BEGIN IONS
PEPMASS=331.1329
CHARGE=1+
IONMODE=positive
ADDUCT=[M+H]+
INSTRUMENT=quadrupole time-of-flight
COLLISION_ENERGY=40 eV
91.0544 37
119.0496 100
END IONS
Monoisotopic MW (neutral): 330.1247. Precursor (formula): C17H20ClN4O+. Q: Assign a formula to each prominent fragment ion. 119.0496 C8H7O+, 91.0544 C7H7+. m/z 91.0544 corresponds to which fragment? C7H7+. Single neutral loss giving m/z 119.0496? C9H13ClN4. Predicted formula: C17H19ClN4O. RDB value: 10. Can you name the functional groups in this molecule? amide; benzene ring; piperidine; pyrimidine; aryl chloride. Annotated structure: Cc1ccc(C(=O)N2CCC(Nc3ncc(Cl)cn3)CC2)cc1.
